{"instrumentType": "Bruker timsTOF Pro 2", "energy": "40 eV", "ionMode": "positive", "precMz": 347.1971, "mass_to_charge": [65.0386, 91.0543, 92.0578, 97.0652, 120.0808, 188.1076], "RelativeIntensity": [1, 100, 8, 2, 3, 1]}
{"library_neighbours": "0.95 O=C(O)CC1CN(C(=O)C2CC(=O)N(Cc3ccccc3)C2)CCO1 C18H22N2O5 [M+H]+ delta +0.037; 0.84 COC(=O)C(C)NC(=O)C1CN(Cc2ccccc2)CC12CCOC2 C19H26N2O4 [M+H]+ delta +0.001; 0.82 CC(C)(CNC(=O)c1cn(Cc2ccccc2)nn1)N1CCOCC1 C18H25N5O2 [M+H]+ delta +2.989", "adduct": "[M+H]+", "formula": "C19H26N2O4", "smiles": "c1cccc(CN2CC(C(=O)NC3(CO)CCOCC3)CCC2=O)c1"}
